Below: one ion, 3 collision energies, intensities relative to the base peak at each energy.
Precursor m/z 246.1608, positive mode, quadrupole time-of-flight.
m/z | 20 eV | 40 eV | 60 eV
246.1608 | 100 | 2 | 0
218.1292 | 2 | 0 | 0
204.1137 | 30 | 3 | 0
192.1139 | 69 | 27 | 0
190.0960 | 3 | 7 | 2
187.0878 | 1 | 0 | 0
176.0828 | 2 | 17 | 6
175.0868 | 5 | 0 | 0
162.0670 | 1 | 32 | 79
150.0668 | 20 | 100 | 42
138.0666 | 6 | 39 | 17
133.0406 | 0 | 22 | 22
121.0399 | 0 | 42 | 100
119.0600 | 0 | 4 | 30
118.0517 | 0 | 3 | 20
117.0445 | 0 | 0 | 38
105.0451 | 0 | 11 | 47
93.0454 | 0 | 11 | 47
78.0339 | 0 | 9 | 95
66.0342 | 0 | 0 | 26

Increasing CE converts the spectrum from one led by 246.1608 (C14H20N3O+) to one led by 121.0399 (C6H5N2O+).
1. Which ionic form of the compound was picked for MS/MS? [M+H]+
2. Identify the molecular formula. C14H19N3O
3. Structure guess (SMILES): NC(=O)c1ccnc(N(CC2CC2)CC2CC2)c1
